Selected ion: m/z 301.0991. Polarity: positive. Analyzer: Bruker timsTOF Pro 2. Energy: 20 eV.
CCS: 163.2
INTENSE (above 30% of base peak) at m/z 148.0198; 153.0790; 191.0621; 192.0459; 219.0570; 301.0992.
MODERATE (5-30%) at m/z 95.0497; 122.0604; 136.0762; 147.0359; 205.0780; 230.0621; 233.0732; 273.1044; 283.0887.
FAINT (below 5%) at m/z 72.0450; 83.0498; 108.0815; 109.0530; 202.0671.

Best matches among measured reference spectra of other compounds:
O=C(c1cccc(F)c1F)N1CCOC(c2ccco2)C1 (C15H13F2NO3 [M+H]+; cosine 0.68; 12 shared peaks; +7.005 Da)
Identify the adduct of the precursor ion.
[M+H]+
Identify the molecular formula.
C16H13FN2O3
Functional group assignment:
amide; nitrile; benzene ring; morpholine; furan; aryl fluoride
Molecule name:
2-fluoro-6-[2-(furan-2-yl)morpholine-4-carbonyl]benzonitrile
Predicted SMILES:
N#Cc1c(F)cccc1C(=O)N1CCOC(c2ccco2)C1
